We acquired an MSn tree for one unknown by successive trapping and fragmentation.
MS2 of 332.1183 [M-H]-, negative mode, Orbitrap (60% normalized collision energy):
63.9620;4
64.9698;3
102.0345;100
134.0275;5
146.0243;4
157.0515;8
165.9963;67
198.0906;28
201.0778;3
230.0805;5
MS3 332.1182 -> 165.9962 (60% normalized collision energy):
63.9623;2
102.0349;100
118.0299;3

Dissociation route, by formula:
C15H18N5O2S- -(C8H14N4)-> C7H4NO2S-
Question: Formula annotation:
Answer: C15H19N5O2S
Question: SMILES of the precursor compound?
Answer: C1CCN(S(=O)(=O)c2cccc(-c3nc(NCC=C)n[nH]3)c2)C1
